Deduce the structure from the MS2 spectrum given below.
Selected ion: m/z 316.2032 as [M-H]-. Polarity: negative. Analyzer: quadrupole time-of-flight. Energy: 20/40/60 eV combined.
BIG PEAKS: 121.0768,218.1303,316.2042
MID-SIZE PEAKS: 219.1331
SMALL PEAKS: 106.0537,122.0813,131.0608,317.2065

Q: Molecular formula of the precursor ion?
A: C18H26N3O2-
Q: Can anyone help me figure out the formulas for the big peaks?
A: 218.1303 C12H16N3O-; 121.0768 C7H9N2-
Q: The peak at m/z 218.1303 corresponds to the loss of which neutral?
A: C6H10O
Q: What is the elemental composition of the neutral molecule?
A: C18H27N3O2
Q: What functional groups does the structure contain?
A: amide, pyridine, pyrrolidine
Q: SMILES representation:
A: CCc1cccnc1NC(=O)C1CCCN1C(=O)CC(C)(C)C
